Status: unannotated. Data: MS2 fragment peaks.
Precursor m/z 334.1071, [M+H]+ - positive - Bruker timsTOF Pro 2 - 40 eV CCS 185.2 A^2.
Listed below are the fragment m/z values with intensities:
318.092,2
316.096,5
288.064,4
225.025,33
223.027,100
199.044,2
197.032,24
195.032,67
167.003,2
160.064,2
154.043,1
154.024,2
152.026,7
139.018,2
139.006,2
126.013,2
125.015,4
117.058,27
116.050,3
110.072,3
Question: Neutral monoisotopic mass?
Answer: 333.0993
Question: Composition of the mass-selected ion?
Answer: C15H17ClN5O2+
Question: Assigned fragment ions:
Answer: 223.027 C10H8ClN2O2+, 195.032 C9H8ClN2O+, 117.058 C8H7N+
Question: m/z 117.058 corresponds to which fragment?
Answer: C8H7N+
Question: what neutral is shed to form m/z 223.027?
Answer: C5H9N3
Question: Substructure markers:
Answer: 125.015 = chlorobenzyl
Question: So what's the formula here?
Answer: C15H16ClN5O2
Question: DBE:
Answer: 10
Question: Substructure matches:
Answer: amide, urea, benzene ring, pyrazole, aryl chloride
Question: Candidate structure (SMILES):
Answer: c1(C(=O)Nc2cnn(CC)c2)cc(N2CCNC2=O)ccc1Cl
